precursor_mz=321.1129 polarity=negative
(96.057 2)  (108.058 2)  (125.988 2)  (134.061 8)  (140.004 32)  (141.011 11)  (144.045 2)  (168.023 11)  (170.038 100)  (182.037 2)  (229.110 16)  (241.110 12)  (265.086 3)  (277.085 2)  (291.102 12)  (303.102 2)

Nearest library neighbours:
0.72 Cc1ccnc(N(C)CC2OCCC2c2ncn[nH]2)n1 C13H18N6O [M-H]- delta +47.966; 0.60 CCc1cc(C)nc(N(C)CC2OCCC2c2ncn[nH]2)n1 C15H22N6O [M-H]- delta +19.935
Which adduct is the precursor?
[M-H]-
Candidate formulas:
C15H19ClN4O2 (+1.6 ppm), C8H21F2N4O5P (-4.9 ppm), C16H22N2OS2 (+8.8 ppm); 59 CHNOPSFCl formulas within 10 ppm
Deduce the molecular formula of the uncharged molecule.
C15H19ClN4O2
Give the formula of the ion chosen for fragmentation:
C15H18ClN4O2-
Q: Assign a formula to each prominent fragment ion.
291.102 C14H16ClN4O-; 241.110 C13H13N4O-; 229.110 C12H13N4O-; 170.038 C8H9ClNO-; 168.023 C8H7ClNO-; 141.011 C7H6ClO-; 134.061 C8H8NO-
Translate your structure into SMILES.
c1cc(O)cc(CN(C)Cc2nnc3n2CCOCC3)c1Cl
MS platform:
Bruker timsTOF Pro 2
Collision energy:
40 eV
CCS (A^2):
171.6
